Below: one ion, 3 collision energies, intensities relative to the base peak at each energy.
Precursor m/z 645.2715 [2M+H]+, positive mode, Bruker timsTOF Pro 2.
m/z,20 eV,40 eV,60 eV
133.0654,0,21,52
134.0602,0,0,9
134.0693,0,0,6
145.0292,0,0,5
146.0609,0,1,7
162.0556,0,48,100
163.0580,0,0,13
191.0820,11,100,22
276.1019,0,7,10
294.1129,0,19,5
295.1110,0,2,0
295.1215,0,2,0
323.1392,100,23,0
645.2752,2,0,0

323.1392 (C19H19N2O3+) is most intense at low collision energy but is overtaken by 162.0556 (C9H8NO2+) at high collision energy.
1. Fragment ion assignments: 323.1392 C19H19N2O3+, 294.1129 C18H16NO3+, 276.1019 C18H14NO2+, 191.0820 C10H11N2O2+, 162.0556 C9H8NO2+, 133.0654 C9H9O+
2. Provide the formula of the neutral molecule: C19H18N2O3
3. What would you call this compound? N-[(1S,2S)-2-hydroxy-2,3-dihydro-1H-inden-1-yl]-1-oxo-1,2,3,4-tetrahydroisoquinoline-4-carboxamide
4. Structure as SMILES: c12ccccc1C(=O)NCC2C(=O)NC1c2ccccc2CC1O
